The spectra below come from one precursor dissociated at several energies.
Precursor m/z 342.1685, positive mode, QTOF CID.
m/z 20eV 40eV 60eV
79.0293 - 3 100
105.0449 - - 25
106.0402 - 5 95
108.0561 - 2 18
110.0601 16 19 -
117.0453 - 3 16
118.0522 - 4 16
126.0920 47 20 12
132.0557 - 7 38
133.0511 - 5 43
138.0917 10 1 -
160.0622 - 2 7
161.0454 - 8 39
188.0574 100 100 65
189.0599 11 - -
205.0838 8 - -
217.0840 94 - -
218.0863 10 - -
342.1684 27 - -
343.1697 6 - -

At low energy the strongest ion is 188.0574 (C8H6N5O+), but at high energy 79.0293 (C4H3N2+) outgrows it.
Question: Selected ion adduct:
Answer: [M+H]+
Question: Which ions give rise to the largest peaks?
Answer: 217.0840 C9H9N6O+; 188.0574 C8H6N5O+; 132.0557 C7H6N3+; 126.0920 C7H12NO+; 118.0522 C7H6N2+; 117.0453 C7H5N2+; 110.0601 C6H8NO+; 105.0449 C6H5N2+
Question: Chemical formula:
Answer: C16H19N7O2
Question: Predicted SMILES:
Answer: CCc1noc(CC)c1CNC(=O)Nc1cnn(-c2ncccn2)c1
